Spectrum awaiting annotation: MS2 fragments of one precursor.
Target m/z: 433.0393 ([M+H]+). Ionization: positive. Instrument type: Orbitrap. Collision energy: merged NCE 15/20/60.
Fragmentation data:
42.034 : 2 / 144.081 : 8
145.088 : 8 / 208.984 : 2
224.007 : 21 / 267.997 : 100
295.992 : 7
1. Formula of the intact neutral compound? C19H17BrN2O5
2. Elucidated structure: COC(=O)N1CCc2ccc(Br)cc2C1C(=O)Nc1ccc2c(c1)OCO2
